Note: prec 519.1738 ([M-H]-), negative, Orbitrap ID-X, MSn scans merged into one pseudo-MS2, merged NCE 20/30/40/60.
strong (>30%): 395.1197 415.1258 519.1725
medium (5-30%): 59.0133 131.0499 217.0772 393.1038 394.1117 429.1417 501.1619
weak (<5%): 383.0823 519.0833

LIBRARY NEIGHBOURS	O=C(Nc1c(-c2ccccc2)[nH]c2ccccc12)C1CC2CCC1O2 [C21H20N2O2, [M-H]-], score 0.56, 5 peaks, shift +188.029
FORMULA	C26H27F3N2O6
FRAGMENTS	501.1619 C26H24F3N2O5-, 131.0499 C9H7O-, 59.0133 C2H3O2-
CLASS	N-alkylindoles
NAME	Tezacaftor
SMILES	CC(C)(CO)c1cc2cc(NC(=O)C3(c4ccc5c(c4)OC(F)(F)O5)CC3)c(F)cc2n1CC(O)CO
